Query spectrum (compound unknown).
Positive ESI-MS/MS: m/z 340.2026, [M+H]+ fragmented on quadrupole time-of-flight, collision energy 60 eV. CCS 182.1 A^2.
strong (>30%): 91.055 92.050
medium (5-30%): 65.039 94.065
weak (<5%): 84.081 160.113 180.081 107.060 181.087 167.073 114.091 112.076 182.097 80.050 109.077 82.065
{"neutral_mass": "339.1947", "formula": "C20H25N3O2", "rdbe": "10", "groups": "lactam; alcohol; tertiary amine; benzene ring; pyridine", "smiles": "O=C1C(N(CCO)Cc2cccnc2)CCCN1Cc1ccccc1"}
